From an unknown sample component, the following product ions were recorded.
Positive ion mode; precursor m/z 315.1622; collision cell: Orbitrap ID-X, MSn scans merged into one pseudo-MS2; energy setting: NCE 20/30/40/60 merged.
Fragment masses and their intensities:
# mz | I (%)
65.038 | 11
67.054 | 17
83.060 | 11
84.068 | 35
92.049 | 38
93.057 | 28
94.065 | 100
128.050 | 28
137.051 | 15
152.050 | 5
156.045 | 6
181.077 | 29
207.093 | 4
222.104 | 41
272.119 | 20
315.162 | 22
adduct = [M+H]+
formula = C17H19FN4O
smiles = Cc1nc(C(=O)N2CCN(Cc3cccnc3)CC2)ccc1F
